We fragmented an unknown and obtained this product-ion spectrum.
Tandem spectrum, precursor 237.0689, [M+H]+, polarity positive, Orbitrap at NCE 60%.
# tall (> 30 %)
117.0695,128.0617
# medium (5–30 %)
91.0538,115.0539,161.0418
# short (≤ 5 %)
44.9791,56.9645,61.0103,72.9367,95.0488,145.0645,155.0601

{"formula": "C11H12N2O2S", "name": "Zileuton", "smiles": "CC(c1cc2ccccc2s1)N(O)C(N)=O"}
